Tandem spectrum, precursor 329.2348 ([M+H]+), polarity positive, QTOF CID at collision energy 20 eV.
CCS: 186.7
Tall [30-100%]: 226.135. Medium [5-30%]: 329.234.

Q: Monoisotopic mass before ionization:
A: 328.2263
Q: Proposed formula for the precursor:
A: C19H29N4O+
Q: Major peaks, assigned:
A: 226.135 C14H16N3+
Q: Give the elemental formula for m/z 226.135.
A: C14H16N3+
Q: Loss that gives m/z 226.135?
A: C5H13NO
Q: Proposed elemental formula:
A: C19H28N4O
Q: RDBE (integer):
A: 8
Q: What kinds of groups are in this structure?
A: alcohol; secondary amine; pyridine; pyrazole
Q: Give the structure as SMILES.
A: CC(C)C(O)CNCc1cn(C2CCCC2)nc1-c1ccccn1
Q: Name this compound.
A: 1-({[1-cyclopentyl-3-(pyridin-2-yl)-1H-pyrazol-4-yl]methyl}amino)-3-methylbutan-2-ol
